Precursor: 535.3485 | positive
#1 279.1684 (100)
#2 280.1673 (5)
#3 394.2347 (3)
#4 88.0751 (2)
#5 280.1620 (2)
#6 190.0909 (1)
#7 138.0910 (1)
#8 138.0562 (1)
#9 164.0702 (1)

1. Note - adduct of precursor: [2M+Na]+
2. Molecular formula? C13H24N2O3
3. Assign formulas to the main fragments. 279.1684 C13H24N2NaO3+
4. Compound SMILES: CC1(O)CCCN(C(=O)NC2CCCOCC2)C1
5. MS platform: Bruker timsTOF Pro 2
6. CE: 60 eV
7. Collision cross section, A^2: 229.0
